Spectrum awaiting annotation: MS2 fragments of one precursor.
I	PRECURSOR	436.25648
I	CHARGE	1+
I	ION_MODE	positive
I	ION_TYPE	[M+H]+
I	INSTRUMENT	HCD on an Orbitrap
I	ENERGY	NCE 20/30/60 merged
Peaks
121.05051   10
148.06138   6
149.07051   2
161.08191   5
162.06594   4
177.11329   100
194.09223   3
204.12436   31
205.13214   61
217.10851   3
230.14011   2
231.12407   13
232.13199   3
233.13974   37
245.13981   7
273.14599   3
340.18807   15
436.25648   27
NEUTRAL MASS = 435.2495
PRECURSOR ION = C22H30N9O+
FRAGMENTS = 233.13974 C12H17N4O+, 205.13214 C10H15N5+, 177.11329 C9H13N4+
FORMULA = C22H29N9O
RDBE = 13
GROUPS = amide; aniline nitrogen; pyrrolidine
SMILES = CN(C(=O)c1ccc(N2CCCC2)nn1)C1CN(c2ccc3nnc(C(C)(C)C)n3n2)C1
